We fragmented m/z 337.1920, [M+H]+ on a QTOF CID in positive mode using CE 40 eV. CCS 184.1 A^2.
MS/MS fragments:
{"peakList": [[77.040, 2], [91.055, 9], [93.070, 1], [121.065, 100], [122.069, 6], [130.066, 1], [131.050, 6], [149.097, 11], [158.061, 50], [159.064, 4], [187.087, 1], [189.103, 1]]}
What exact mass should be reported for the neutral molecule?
336.1838
Product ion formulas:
158.061 C10H8NO+; 149.097 C10H13O+; 131.050 C9H7O+; 121.065 C8H9O+; 91.055 C7H7+
Peak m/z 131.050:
C9H7O+
From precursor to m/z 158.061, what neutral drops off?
C11H17NO
Indicative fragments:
91.055 = benzyl/tropylium
Which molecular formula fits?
C21H24N2O2
Please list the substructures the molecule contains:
methoxy, tertiary amine, benzene ring, pyridine
What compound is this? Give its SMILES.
CCC(c1cccc(OC)c1)N(C)Cc1cc2ccccc2c(=O)[nH]1
